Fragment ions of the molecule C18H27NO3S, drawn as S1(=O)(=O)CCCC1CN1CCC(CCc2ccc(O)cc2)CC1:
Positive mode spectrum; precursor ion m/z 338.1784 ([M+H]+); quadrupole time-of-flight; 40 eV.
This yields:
idx,Product m/z,height
1,82.066,24
2,96.081,23
3,107.050,347
4,110.096,32
5,112.112,121
6,124.112,21
7,133.032,25
8,162.059,64
9,204.139,68
10,206.155,27
11,218.154,999
12,244.170,202
13,246.186,108
14,272.201,44
15,336.164,20
16,338.179,395
